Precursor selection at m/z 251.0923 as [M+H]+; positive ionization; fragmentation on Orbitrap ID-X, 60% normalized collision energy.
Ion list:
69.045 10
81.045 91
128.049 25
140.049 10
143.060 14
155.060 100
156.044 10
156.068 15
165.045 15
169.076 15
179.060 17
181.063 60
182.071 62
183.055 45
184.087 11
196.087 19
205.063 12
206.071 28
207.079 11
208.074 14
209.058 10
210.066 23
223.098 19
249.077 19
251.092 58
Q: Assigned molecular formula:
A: C14H10N4O
Q: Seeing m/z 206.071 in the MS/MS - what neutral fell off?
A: CH3NO
Q: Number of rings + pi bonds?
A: 12
Q: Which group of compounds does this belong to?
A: Pyridines and derivatives / Bipyridines and oligopyridines
Q: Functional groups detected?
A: nitrile, pyridine, imidazole
Q: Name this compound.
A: Olprinone
Q: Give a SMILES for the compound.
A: Cc1[nH]c(=O)c(C#N)cc1-c1ccc2nccn2c1
